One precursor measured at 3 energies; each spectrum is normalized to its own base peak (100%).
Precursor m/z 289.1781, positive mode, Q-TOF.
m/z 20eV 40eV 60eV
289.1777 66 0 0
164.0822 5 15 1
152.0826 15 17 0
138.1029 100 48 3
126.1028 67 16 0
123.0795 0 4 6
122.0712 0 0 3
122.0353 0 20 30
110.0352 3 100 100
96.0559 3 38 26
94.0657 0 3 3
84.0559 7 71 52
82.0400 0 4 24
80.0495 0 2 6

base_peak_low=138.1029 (C7H12N3+); base_peak_high=110.0352 (C4H4N3O+)
Adduct	[M+H]+
Fragments	164.0822 C8H10N3O+, 152.0826 C7H10N3O+, 138.1029 C7H12N3+, 126.1028 C6H12N3+, 122.0353 C5H4N3O+, 110.0352 C4H4N3O+, 96.0559 C4H6N3+, 84.0559 C3H6N3+
Formula	C14H20N6O
Smiles	CC1CC1c1cc(NC(=O)Nc2ccn(C(C)C)n2)[nH]n1
